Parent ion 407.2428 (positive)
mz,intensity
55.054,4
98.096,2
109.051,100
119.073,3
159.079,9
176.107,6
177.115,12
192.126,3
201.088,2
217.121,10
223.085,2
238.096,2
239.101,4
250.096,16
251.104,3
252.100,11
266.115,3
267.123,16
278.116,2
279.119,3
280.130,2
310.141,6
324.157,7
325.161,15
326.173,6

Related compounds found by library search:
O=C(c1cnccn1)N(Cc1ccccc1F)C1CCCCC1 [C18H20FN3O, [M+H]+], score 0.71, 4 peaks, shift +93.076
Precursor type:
[M]+
Possible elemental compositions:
C22H29N7O (0.0 ppm), C19H38NO6P (-0.8 ppm), C19H30FN7O2 (-2.8 ppm), C11H31F2N9O5 (+4.2 ppm); 23 CHNOPSFCl formulas within 5 ppm
Elemental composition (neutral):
C22H29N7O
Which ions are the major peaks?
326.173 C16H20N7O+; 324.157 C16H18N7O+; 310.141 C15H16N7O+; 266.115 C13H12N7+; 252.100 C12H10N7+; 177.115 C11H15NO+; 176.107 C11H14NO+; 55.054 C4H7+
How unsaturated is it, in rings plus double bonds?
12
Chemical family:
Morpholines
What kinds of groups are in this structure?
aniline nitrogen; benzene ring; morpholine; imidazole; pyrimidine
Connectivity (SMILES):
C1CCCCC1Nc1nc(Nc2ccc(N3CCOCC3)cc2C)nc2nc[nH]c12
Instrument:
Orbitrap ID-X
CE:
NCE 60
